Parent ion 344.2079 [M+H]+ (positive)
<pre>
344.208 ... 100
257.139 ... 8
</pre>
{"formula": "C18H25N5O2", "neutral_losses": "C4H9NO (morpholine) to 257.139", "smiles": "CCc1c[nH]c2ncnc(N3CCC(C(=O)N4CCOCC4)CC3)c12", "instrument": "Orbitrap ID-X", "collision_energy": "20% (normalized)"}
